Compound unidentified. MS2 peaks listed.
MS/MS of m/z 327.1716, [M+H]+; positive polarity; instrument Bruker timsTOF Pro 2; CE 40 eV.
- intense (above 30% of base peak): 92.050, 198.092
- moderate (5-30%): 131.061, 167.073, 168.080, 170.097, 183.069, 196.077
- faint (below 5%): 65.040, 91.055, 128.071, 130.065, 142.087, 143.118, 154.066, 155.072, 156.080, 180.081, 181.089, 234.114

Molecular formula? C19H22N2O3
Identity: 1-({2-[(pyridin-3-yl)methoxy]phenyl}methyl)piperidine-4-carboxylic acid
Which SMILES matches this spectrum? O=C(O)C1CCN(Cc2ccccc2OCc2cccnc2)CC1
